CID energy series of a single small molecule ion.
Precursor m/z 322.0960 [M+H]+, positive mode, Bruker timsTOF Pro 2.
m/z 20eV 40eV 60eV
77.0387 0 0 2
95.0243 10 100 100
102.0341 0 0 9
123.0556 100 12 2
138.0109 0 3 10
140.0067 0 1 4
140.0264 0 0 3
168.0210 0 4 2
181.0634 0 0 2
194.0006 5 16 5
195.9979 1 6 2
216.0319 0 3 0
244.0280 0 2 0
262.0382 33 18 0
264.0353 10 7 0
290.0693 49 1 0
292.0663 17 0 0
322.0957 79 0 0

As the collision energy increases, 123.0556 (C6H7N2O+) gives way to 95.0243 (C4H3N2O+) as the dominant ion.
What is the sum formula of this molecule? C15H16ClN3O3
Which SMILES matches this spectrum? CCn1nccc1C(=O)Nc1c(C)cc(Cl)cc1C(=O)OC
